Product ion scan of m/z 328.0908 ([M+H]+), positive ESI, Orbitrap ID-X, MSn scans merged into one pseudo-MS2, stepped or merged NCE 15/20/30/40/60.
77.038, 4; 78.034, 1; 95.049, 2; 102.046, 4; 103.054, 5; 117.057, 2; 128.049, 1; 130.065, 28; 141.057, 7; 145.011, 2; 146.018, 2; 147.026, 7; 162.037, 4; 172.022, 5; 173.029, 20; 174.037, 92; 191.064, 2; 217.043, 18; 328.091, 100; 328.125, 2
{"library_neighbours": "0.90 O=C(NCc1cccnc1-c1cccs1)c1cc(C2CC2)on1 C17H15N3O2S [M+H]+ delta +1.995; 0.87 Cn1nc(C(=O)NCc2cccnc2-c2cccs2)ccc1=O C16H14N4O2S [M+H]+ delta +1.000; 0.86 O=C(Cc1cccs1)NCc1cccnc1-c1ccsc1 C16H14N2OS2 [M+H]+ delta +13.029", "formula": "C17H14FN3OS", "fragments": "217.043 C11H9N2OS+, 174.037 C10H8NS+, 173.029 C10H7NS+, 172.022 C10H6NS+, 162.037 C9H8NS+", "diagnostic_ions": "77.038 = phenyl", "smiles": "O=C(NCc1cccnc1-c1cccs1)Nc1ccccc1F"}
